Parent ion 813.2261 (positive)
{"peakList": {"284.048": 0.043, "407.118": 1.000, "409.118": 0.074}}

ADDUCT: [2M+H]+
FORMULA: C21H18N4O3S
INSTRUMENT: Bruker timsTOF Pro 2
COLLISION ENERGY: 20 eV
CCS: 275.3
